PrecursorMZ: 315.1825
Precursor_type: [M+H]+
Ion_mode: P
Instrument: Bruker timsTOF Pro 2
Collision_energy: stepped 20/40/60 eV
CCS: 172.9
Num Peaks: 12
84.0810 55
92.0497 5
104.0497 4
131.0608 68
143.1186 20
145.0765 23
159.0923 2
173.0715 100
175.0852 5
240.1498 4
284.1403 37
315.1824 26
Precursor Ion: C17H23N4O2+
Fragments: 284.1403 C16H18N3O2+, 175.0852 C10H11N2O+, 173.0715 C10H9N2O+, 145.0765 C9H9N2+, 143.1186 C7H15N2O+, 131.0608 C8H7N2+, 92.0497 C6H6N+, 84.0810 C5H10N+
Neutral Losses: CH5N (methylamine) to 284.1403
Diagnostic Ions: 84.0810 = tetrahydropyridinium (piperidine type)
Formula: C17H22N4O2
Smiles: C1(C(=O)NC)CCCCN1C(=O)CCc1nc2ccccc2[nH]1
Name: 1-[3-(1H-1,3-benzodiazol-2-yl)propanoyl]-N-methylpiperidine-2-carboxamide
